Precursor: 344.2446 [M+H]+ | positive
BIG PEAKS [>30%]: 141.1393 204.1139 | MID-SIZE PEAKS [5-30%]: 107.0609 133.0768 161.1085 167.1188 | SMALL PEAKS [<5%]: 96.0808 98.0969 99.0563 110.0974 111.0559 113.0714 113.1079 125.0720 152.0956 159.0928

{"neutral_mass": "343.2372", "formula": "C19H29N5O", "smiles": "CN1C2CCC1CN(C(=O)NC1CCN(c3ccccn3)CC1)CC2", "instrument": "Bruker timsTOF Pro 2", "collision_energy": "40 eV", "ccs": "189.0"}
